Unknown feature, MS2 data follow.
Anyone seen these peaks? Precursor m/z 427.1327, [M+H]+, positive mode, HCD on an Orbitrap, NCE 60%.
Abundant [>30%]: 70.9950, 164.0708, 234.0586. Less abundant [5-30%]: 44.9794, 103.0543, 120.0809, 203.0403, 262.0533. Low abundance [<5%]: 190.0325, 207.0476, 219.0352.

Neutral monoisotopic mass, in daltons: 426.1249
Which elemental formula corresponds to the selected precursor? C22H23N2O5S+
Interpreted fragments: 262.0533 C13H12NO3S+; 234.0586 C12H12NO2S+; 219.0352 C11H9NO2S+; 203.0403 C11H9NOS+; 164.0708 C9H10NO2+; 120.0809 C8H10N+; 103.0543 C8H7+
Identify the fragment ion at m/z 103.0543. C8H7+
Going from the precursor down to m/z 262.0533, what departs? C9H11NO2
Structurally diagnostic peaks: 120.0809 = phenylalanine immonium
What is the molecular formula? C22H22N2O5S
Equivalents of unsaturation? 13
List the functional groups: carboxylic acid, amide, methoxy, benzene ring, thiazole
Translate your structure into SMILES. COc1cccc(-c2nc(CC(=O)NC(Cc3ccccc3)C(=O)O)cs2)c1OC
